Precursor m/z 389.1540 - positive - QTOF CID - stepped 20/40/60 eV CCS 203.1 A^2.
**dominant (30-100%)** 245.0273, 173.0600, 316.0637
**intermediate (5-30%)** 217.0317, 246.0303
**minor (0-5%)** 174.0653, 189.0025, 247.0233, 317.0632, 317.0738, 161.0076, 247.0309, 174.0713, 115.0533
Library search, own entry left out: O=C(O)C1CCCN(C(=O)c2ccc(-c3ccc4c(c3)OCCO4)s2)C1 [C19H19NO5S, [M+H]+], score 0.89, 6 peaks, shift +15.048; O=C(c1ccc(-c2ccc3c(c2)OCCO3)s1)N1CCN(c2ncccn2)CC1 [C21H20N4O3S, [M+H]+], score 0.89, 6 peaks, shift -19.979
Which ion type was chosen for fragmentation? [M+H]+
What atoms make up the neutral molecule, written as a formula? C20H24N2O4S
Which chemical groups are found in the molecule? amide, benzene ring, thiophene
What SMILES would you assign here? CN(CC(=O)NC(C)(C)C)C(=O)c1ccc(-c2ccc3c(c2)OCCO3)s1
